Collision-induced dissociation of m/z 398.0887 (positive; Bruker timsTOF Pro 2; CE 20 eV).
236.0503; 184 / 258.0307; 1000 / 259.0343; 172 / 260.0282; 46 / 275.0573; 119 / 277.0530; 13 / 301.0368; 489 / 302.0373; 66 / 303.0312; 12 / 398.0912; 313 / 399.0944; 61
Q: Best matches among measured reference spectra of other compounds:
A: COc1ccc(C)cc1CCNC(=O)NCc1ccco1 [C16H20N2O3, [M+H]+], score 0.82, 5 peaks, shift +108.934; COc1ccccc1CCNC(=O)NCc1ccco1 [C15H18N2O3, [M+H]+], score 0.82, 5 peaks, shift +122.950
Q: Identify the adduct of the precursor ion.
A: [M+Na]+
Q: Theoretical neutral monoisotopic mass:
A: 375.1001
Q: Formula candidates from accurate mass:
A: C16H17N5O4S (-1.7 ppm), C17H18N3O5P (+2.9 ppm), C16H20ClF2N3OS (+3.0 ppm), C13H18ClF4N3O3 (+5.9 ppm); 123 CHNOPSFCl formulas within 10 ppm
Q: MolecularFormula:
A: C16H17N5O4S
Q: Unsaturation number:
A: 11
Q: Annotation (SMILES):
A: Cc1occc1-c1nnc(SCC(=O)NC(=O)NCc2ccco2)n1C
